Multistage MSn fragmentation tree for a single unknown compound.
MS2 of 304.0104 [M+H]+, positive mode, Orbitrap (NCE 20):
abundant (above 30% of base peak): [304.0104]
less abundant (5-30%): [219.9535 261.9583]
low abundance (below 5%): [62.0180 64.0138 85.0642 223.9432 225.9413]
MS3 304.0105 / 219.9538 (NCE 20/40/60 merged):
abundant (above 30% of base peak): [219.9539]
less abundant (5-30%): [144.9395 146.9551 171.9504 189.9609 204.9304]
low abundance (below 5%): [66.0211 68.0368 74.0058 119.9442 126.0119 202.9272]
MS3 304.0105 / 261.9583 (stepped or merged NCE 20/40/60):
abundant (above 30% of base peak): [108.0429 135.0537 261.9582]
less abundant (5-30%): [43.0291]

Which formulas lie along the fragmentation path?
C10H15BrN3OS+, minus C5H8O gives C5H7BrN3S+
FORMULA	C10H14BrN3OS
SMILES	CSc1ncc(Br)c(NCC2CCCO2)n1
NAME	5-bromo-2-(methylsulfanyl)-N-[(oxolan-2-yl)methyl]pyrimidin-4-amine
